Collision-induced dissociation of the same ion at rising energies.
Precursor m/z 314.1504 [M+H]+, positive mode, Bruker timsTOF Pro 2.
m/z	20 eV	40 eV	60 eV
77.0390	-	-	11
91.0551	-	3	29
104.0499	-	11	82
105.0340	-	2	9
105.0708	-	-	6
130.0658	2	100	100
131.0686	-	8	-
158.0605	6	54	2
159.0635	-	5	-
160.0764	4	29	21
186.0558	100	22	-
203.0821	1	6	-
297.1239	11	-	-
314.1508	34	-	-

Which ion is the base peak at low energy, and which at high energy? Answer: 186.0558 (C11H8NO2+) and 130.0658 (C9H8N+), respectively.
Question: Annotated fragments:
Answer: 297.1239 C17H17N2O3+, 186.0558 C11H8NO2+, 160.0764 C10H10NO+, 158.0605 C10H8NO+, 130.0658 C9H8N+, 104.0499 C7H6N+, 77.0390 C6H5+
Question: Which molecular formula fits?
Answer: C17H19N3O3
Question: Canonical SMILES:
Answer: Cc1nc(-c2ccccc2)oc1C(=O)NC1CCC(C(N)=O)C1
Question: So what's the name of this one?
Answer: rac-N-[(1R,3S)-3-carbamoylcyclopentyl]-4-methyl-2-phenyl-1,3-oxazole-5-carboxamide
